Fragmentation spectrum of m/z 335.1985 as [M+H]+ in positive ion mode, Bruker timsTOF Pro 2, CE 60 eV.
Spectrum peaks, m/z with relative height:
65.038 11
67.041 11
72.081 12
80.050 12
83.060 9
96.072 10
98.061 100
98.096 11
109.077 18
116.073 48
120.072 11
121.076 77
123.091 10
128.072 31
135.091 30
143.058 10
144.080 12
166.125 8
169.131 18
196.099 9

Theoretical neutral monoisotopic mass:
334.1906
State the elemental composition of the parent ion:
C19H23N6+
Annotate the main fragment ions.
135.091 C8H11N2+; 121.076 C7H9N2+; 109.077 C6H9N2+
Which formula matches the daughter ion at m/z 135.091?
C8H11N2+
What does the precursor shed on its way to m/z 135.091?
C11H12N4
What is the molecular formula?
C19H22N6
What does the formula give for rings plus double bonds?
12
Predicted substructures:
aniline nitrogen, benzene ring, pyrrolidine, imidazole, pyrimidine
Any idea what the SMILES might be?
Cc1nc(Nc2ccccc2)cc(N2CCC(c3nccn3C)C2)n1
Can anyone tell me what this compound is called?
2-methyl-6-[3-(1-methyl-1H-imidazol-2-yl)pyrrolidin-1-yl]-N-phenylpyrimidin-4-amine
